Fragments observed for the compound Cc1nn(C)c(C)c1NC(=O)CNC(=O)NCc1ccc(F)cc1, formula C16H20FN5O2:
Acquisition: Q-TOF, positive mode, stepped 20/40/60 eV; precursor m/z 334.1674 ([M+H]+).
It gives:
# Ion m/z,I,Annotation
183.125,100,
126.103,92,C6H12N3+
109.045,21,C7H6F+
109.076,18,C6H9N2+
95.060,16,C5H7N2+
209.104,10,C9H13N4O2+
136.088,7,
138.103,7,C7H12N3+
CCS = 179.1
